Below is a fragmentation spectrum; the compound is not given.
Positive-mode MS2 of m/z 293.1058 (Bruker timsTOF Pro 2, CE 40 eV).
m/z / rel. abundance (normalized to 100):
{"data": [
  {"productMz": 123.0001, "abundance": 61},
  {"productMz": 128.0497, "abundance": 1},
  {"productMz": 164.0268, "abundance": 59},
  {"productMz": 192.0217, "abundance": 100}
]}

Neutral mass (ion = [M+H]+): 293.1058 - 1.0073 = 292.0985 Da.
Mass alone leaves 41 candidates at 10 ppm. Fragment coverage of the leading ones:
C10H14F2N4O4 +0.7 ppm, 100%
C15H17ClN2O2 +2.3 ppm, 100%
C9H12N10S +6.2 ppm, 100%
Both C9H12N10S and C15H17ClN2O2 rationalize the MS/MS pattern to the same extent, and the correct formula is C15H17ClN2O2 (+2.3 ppm, RDBE 8).
Working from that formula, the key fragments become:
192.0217 C10H7ClNO+, loss of C5H11NO
164.0268 C9H7ClN+, loss of C6H11NO2
Substructures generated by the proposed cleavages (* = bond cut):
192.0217 *C(=O)c1c(Cl)c2ccccc2n1C
164.0268 *c1c(Cl)c2ccccc2n1C
Output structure C1(NC(=O)c2c(Cl)c3ccccc3n2C)CCOCC1, formula C15H17ClN2O2.
Be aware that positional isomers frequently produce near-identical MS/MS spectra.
